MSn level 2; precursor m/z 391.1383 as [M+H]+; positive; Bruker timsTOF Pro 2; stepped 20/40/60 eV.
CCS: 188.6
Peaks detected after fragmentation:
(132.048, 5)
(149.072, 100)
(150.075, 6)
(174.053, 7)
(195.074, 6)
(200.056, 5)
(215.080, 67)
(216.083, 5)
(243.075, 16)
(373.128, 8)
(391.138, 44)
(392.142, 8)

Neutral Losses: H2O (water) to 373.128
Formula: C19H17F3N4O2
Smiles: Cc1nc2c(c(C(F)(F)F)n1)CC(C(=O)Nc1cccc3c1C(=O)NC3)CC2
